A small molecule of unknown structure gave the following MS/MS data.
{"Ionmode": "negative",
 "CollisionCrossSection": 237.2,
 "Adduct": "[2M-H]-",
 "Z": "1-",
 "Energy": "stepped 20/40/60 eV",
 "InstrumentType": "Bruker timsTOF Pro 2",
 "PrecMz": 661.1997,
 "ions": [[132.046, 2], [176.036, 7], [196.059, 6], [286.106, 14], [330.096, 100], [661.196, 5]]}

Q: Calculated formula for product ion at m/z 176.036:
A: C9H6NO3-
Q: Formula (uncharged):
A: C15H16F3NO4
Q: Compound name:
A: 3-({[4-(trifluoromethyl)oxan-4-yl]formamido}methyl)benzoic acid
Q: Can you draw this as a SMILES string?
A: c1c(CNC(=O)C2(C(F)(F)F)CCOCC2)cccc1C(=O)O
